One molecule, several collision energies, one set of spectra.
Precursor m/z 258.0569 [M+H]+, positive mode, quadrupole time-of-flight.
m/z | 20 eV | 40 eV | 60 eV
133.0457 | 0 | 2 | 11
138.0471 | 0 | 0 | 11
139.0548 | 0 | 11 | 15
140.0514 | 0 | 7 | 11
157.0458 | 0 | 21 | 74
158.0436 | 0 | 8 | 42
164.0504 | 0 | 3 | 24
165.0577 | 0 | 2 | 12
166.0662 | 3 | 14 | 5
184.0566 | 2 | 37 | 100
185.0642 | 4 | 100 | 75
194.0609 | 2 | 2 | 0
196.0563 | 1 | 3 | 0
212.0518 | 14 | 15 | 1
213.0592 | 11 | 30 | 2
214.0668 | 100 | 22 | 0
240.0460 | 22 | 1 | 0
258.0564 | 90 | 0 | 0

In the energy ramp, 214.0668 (C13H9FNO+) starts as the base peak and 184.0566 (C12H7FN+) ends as it.
Q: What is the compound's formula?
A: C14H8FNO3
Q: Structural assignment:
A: O=C(O)c1ccc2noc(-c3ccc(F)cc3)c2c1
